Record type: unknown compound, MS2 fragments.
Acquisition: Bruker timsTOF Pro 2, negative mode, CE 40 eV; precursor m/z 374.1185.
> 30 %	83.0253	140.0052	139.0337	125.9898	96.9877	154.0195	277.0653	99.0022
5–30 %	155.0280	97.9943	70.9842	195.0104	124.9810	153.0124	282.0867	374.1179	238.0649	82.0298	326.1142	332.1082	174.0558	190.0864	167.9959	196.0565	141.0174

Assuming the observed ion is [M-H]-, M is 374.1185 + 1.0073 = 375.1258 Da.
Candidate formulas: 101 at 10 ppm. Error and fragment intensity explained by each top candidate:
C17H19FN5O2P -0.7 ppm, 97%
C18H21N3O4S +1.3 ppm, 99%
C15H22FN3O5S -1.7 ppm, 97%
C16H23FNO6P +2.9 ppm, 96%
Consensus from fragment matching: C18H21N3O4S (+1.3 ppm error, RDBE 10).
Sub-formulas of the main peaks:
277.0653 C13H13N2O3S-, loss of C5H7NO
140.0052 C5H4N2OS-, loss of C13H16NO3
139.0337 C6H7N2S-, loss of C12H13NO4
125.9898 C4H2N2OS-, loss of C14H18NO3
96.9877 C3HN2S-, loss of C15H19NO4
Portions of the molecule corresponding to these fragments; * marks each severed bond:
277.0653 *c1nc(C(=O)N(*)Cc2ccc(OC)cc2OC)cs1
140.0052 *c1csc(NC(C)=O)n1
96.9877 *Nc1nc(*)cs1
ID: COc1ccc(CN(C(=O)c2csc(NC(C)=O)n2)C2CC2)c(OC)c1  FORMULA: C18H21N3O4S
